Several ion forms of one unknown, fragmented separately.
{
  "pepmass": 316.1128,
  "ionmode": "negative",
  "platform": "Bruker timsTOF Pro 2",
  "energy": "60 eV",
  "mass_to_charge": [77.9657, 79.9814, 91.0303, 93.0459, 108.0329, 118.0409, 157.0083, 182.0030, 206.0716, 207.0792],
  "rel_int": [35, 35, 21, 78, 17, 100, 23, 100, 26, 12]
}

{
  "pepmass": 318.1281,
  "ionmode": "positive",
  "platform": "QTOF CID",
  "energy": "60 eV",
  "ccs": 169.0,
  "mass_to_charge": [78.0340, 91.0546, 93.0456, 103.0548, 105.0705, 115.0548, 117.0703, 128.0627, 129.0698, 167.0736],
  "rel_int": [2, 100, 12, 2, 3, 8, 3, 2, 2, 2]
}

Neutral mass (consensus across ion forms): 317.1201 from 316.1128 as [M-H]-, 317.1208 from 318.1281 as [M+H]+
Which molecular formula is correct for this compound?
C16H19N3O2S
Base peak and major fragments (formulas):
from the [M-H]- precursor, 157.0083 C5H5N2O2S-, 93.0459 C5H5N2-, 91.0303 C5H3N2-, 79.9814 H2NO2S-, 77.9657 NO2S-
Structure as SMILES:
NS(=O)(=O)c1cccnc1NCC1(c2ccccc2)CCC1
